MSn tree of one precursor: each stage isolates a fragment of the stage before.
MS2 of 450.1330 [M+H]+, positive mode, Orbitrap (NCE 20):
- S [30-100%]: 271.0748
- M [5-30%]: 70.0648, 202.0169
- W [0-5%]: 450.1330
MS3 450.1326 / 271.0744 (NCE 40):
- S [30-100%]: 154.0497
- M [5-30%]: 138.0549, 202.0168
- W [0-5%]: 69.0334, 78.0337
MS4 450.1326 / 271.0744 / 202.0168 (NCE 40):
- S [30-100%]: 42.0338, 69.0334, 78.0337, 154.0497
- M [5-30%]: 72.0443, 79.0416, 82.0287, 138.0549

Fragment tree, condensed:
C20H24N3O7S+, minus C9H9NO3 gives C11H15N2O4S+, minus C4H7N gives C7H8NO4S+
Q: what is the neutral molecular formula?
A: C20H23N3O7S
Q: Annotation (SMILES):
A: C1CC(C(=O)Nc2ccc3c(c2)OCCO3)N(S(=O)(=O)c2cc(C(=O)OC)n(C)c2)C1
